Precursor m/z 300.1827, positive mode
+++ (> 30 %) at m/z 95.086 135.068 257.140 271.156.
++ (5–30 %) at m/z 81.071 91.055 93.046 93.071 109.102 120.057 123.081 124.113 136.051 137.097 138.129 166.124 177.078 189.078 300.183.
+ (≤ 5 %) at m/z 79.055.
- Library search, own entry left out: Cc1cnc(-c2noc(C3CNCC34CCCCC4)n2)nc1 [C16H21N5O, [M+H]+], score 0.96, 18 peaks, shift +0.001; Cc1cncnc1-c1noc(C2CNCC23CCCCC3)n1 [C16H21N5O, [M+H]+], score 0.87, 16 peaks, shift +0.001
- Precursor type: [M+H]+
- What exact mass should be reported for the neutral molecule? 299.1746
- Determine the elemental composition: C16H21N5O
- SMILES: Cc1ccnc(-c2noc(C3CNCC34CCCCC4)n2)n1
- MS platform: Bruker timsTOF Pro 2
- Which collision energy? 40 eV
- Collision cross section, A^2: 177.4
